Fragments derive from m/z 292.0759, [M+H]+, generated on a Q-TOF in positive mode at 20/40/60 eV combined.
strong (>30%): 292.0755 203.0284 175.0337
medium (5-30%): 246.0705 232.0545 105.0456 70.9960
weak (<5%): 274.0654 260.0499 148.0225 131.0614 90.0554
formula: C13H13N3O3S
smiles: c1(-c2cccnc2)nc(CC(=O)NCC(=O)OC)cs1
name: methyl 2-{2-[2-(pyridin-3-yl)-1,3-thiazol-4-yl]acetamido}acetate
